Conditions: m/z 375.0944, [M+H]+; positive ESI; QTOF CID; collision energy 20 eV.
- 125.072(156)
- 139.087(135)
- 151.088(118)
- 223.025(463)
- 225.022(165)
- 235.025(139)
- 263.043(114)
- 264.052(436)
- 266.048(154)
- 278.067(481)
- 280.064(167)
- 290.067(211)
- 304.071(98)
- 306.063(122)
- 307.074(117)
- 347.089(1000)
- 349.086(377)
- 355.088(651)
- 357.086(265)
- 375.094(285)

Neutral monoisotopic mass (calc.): 374.0870. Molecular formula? C14H14ClF3N6O. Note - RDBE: 9. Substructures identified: amide, pyridine, piperazine, trifluoromethyl, aryl chloride. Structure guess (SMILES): O=C(Cn1ccnn1)N1CCN(c2ncc(C(F)(F)F)cc2Cl)CC1.
